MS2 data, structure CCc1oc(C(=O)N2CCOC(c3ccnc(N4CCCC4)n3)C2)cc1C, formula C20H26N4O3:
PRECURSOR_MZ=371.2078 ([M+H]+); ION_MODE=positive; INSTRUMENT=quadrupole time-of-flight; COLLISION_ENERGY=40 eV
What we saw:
# HIGH (> 30 %)
137.061 [C8H9O2+],180.103 [C10H14NO2+],192.114 [C10H14N3O+]
# MID (5–30 %)
150.067 [C7H8N3O+],261.135 [C13H17N4O2+],190.098 [C10H12N3O+]
# LOW (≤ 5 %)
136.076 [C8H10NO+],164.118 [C9H14N3+],233.140 [C12H17N4O+]
Collision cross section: 195.3
